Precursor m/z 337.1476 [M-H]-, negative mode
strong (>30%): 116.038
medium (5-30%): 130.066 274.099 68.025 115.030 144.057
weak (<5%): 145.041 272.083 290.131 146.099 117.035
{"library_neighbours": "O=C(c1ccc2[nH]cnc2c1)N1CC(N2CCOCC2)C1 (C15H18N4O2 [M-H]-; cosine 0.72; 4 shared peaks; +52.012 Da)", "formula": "C19H19FN4O", "groups": "amide, benzene ring, aryl fluoride", "smiles": "CC(C)(CNC(=O)c1ccc(-n2cnnc2)cc1)c1ccccc1F", "name": "N-[2-(2-fluorophenyl)-2-methylpropyl]-4-(4H-1,2,4-triazol-4-yl)benzamide", "instrument": "Bruker timsTOF Pro 2", "collision_energy": "60 eV", "ccs": "188.1"}
